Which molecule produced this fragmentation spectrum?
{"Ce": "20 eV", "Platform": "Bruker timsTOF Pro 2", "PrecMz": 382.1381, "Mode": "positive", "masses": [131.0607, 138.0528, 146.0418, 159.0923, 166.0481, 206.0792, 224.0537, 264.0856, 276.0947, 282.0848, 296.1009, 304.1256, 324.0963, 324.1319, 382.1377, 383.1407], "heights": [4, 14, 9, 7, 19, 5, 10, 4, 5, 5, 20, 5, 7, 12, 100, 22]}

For [M+H]+ the neutral molecule weighs 382.1381 - 1.0073 = 381.1308.
formula_candidates=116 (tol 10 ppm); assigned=C18H18F3N3O3; error=+2.1 ppm; rdbe=10
The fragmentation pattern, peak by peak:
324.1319 C16H17F3N3O+, loss of C2H2O2
324.0963 C15H13F3N3O2+, loss of C3H6O
304.1256 C16H16F2N3O+, loss of C2H3FO2
296.1009 C14H13F3N3O+, loss of C4H6O2
282.0848 C13H11F3N3O+, loss of C5H8O2
206.0792 C9H11F3NO+, loss of C9H8N2O2
166.0481 C6H7F3NO+, loss of C12H12N2O2
146.0418 C6H6F2NO+, loss of C12H13FN2O2
138.0528 C5H7F3N+, loss of C13H12N2O3
Cleaved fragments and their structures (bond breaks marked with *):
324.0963 *CC(=O)N1CCC(c2nc(-c3ccccc3)no2)(C(F)(F)F)C1
282.0848 *N1CCC(c2nc(-c3ccccc3)no2)(C(F)(F)F)C1
166.0481 *C(=O)N1CCC(*)(C(F)(F)F)C1
138.0528 *N1CCC(*)(C(F)(F)F)C1
The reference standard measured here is 1-[3-(3-phenyl-1,2,4-oxadiazol-5-yl)-3-(trifluoromethyl)pyrrolidin-1-yl]-2-(prop-2-en-1-yloxy)ethan-1-one, C18H18F3N3O3, C=CCOCC(=O)N1CCC(c2nc(-c3ccccc3)no2)(C(F)(F)F)C1.
